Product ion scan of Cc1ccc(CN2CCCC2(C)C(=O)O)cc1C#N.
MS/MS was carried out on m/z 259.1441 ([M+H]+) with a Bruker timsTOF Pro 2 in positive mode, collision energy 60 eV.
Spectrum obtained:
mz = [130.0656, 128.0500, 104.0521, 103.0544, 102.0463, 102.0340, 101.0381, 84.0805, 82.0651, 77.0384]
intensity = [43, 5, 27, 100, 11, 3, 4, 6, 2, 92]
CCS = 164.8
